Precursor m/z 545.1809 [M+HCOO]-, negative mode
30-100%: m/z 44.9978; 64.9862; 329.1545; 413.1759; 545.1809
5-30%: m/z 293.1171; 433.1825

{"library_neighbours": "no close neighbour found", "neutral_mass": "500.1844", "formula": "C25H31F3O5S", "rdbe": "9", "groups": "ester; ketone; alcohol; thioether; steroid-type tetracycle", "smiles": "CCC(=O)OC1(C(=O)SCF)C(C)CC2C3CC(F)C4=CC(=O)C=CC4(C)C3(F)C(O)CC21C", "name": "Fluticasone propionate", "instrument": "Orbitrap ID-X, MSn scans merged into one pseudo-MS2", "collision_energy": "merged NCE 20/30/40/60"}
